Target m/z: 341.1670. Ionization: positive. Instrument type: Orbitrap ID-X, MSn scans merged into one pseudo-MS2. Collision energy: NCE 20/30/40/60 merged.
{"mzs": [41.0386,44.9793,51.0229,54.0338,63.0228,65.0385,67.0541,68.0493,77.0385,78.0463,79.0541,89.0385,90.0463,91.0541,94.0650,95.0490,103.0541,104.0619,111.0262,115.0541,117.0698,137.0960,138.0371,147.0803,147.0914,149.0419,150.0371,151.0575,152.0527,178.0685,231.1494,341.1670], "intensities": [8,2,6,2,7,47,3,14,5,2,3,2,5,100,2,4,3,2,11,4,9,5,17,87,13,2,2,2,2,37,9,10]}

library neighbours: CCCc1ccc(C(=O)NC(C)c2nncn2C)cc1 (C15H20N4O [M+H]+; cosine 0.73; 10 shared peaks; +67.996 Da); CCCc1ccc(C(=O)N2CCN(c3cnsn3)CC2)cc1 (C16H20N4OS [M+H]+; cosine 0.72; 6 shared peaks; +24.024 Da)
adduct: [M+H]+
formula: C20H24N2OS
fragments: 178.0685 C10H12NS+; 147.0803 C10H11O+; 138.0371 C7H8NS+; 91.0541 C7H7+; 65.0385 C5H5+
rdbe: 10
groups: amide; tertiary amine; benzene ring; thiophene
smiles: CCCc1ccc(C(=O)N2CC(N3CCc4sccc4C3)C2)cc1
